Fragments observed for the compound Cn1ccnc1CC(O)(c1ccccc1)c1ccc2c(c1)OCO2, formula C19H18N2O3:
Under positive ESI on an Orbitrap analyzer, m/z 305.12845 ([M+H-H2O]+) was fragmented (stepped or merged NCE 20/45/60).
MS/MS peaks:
[83.05990, 3] C4H7N2+
[115.05382, 2]
[135.04348, 3] C8H7O2+
[165.06950, 12] C13H9+
[170.08348, 8] C11H10N2+
[183.09129, 4] C12H11N2+
[185.07063, 2] C11H9N2O+
[193.06437, 4] C14H9O+
[214.07344, 8] C12H10N2O2+
[232.09923, 2] C16H12N2+
[247.12257, 6] C17H15N2+
[305.12822, 100] C19H17N2O2+
